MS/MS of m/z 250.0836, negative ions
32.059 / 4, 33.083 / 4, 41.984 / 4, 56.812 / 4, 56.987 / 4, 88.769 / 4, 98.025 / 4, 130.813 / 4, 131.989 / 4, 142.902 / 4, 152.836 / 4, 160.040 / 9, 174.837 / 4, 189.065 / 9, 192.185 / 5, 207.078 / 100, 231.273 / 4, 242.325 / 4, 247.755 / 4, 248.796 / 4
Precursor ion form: [M-H]-. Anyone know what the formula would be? C11H13N3O4. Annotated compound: methyl 3-{[2-(carbamoylamino)-2-oxoethyl]amino}benzoate. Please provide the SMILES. O(C)C(=O)c1cccc(NCC(=O)NC(N)=O)c1. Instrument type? Bruker timsTOF Pro 2. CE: 20/40/60 eV combined. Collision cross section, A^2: 169.8.
